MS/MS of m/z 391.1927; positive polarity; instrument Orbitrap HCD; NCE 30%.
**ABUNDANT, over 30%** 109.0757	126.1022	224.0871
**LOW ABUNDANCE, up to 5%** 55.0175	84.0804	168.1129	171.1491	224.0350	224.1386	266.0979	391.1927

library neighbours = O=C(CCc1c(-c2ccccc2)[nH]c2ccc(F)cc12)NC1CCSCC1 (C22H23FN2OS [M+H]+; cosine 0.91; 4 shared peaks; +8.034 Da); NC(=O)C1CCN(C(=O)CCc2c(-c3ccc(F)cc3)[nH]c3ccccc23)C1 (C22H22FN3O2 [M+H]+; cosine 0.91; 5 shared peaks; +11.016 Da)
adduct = [M+H]+
formula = C23H23FN4O
smiles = Cn1cc(CCNC(=O)CCc2c(-c3ccccc3)[nH]c3ccc(F)cc23)cn1
name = 3-(5-fluoro-2-phenyl-1H-indol-3-yl)-N-[2-(1-methyl-1H-pyrazol-4-yl)ethyl]propanamide
